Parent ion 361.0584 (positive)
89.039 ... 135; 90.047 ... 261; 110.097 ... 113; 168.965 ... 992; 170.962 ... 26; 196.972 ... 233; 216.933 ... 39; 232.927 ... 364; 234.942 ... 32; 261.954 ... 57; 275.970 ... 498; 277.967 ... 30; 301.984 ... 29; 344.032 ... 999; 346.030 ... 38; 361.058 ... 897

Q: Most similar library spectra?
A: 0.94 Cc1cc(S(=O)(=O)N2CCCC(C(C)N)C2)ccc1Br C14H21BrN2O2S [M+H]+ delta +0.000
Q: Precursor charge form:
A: [M+H]+
Q: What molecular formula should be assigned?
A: C14H21BrN2O2S
Q: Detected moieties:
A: primary amine, sulfonamide, benzene ring, piperidine, aryl bromide
Q: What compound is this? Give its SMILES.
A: Cc1ccc(Br)c(S(=O)(=O)N2CCCC(C(C)N)C2)c1
Q: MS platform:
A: Bruker timsTOF Pro 2
Q: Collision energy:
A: stepped 20/40/60 eV
Q: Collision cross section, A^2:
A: 171.6
